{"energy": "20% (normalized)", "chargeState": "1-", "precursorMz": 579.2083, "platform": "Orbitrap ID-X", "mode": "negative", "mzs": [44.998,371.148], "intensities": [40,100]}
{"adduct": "[M+HCOO]-", "formula": "C27H34O11", "precursor_ion": "C28H35O13-", "fragments": "371.148 C21H23O6-; 44.998 CHO2-", "groups": "lactone, alcohol, methoxy, glycoside, benzene ring", "smiles": "c1(OC)cc(CC2COC(=O)C2Cc2ccc(OC)c(OC)c2)ccc1OC1OC(CO)C(O)C(O)C1O", "name": "Styraxlignolide f", "main_genus": "Styrax"}
